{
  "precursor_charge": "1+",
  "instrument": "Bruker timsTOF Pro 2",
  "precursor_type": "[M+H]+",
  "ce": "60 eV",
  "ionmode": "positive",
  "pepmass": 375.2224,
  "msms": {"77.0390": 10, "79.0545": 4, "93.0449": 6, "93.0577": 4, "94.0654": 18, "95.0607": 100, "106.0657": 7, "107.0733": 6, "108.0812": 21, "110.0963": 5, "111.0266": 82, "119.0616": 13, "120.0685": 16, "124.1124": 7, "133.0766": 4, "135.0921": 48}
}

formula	C20H30N4OS
rdbe	8
groups	amide, tertiary amine, piperidine, thiophene, pyrazole
smiles	CCN1CCCC(CN(C)C(=O)C(C)c2cccs2)C1c1cnn(C)c1
